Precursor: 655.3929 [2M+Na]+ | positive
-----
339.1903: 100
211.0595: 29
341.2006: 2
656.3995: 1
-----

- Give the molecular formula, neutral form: C16H24N6O
- Interpreted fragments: 339.1903 C16H24N6NaO+, 211.0595 C9H8N4NaO+
- List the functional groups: amide; tertiary amine; piperidine; pyrimidine
- Molecular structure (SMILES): Cc1cc(C)n2nc(CC(=O)N3CCC(N(C)C)CC3)nc2n1
- Instrument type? Bruker timsTOF Pro 2
- Which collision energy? stepped 20/40/60 eV
- Collision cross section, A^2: 254.3
